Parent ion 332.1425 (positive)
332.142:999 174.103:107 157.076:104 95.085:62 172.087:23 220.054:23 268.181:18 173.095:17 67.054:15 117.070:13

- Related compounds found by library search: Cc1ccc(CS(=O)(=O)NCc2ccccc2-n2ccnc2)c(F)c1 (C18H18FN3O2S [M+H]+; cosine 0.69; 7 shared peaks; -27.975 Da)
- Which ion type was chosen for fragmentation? [M+H]+
- Candidate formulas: C17H21N3O2S (-0.7 ppm), C9H25N5O4S2 (+1.3 ppm), C9H23ClFN7OS (-1.5 ppm); 26 CHNOPSFCl formulas within 5 ppm
- Formula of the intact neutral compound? C17H21N3O2S
- Give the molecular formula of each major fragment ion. 174.103 C10H12N3+; 157.076 C10H9N2+; 95.085 C7H11+
- RDBE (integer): 9
- Which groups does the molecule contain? sulfonamide, benzene ring, imidazole
- SMILES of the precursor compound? O=S(=O)(CC1CC2(CC2)C1)NCc1ccccc1-n1ccnc1
- MS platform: Orbitrap ID-X
- Collision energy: NCE 20%
